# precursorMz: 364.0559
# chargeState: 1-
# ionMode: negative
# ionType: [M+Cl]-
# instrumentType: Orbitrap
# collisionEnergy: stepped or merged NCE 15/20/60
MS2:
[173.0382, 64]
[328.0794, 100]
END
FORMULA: C13H19N3O3S2
SMILES: Cc1nn(C)c(C)c1S(=O)(=O)NCC(C)(O)c1cccs1
